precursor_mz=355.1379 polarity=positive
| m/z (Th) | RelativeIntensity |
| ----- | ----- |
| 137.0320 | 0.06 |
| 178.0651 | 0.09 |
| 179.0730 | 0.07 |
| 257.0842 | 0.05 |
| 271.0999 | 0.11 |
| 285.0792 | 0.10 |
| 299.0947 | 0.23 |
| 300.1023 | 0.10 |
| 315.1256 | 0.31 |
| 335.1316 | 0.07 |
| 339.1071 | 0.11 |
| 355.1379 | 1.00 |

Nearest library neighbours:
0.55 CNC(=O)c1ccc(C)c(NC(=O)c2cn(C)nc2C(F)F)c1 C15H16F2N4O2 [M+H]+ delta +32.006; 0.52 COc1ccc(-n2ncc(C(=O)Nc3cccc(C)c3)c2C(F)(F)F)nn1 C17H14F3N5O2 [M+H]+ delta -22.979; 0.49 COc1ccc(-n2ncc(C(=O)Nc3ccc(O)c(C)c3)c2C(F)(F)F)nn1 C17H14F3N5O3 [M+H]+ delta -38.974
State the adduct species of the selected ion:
[M+H]+
Neutral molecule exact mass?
354.1304
Which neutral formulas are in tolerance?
C17H21F2N2O2P (-0.7 ppm), C16H17F3N4O2 (+0.7 ppm), C10H19FN6O7 (+2.0 ppm), C10H23Cl2F3N6 (-2.0 ppm), C13H19ClN8O2 (-3.7 ppm); 41 CHNOPSFCl formulas within 5 ppm
Empirical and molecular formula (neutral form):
C16H17F3N4O2
Which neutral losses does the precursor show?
FH (hydrogen fluoride) to 335.1316
RDBE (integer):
9
Molecular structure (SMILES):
COc1ccc(Nc2ncc(C(F)(F)F)c(NC3CC3)n2)cc1OC
MS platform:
Orbitrap ID-X
Collision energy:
stepped or merged NCE 20/45/60
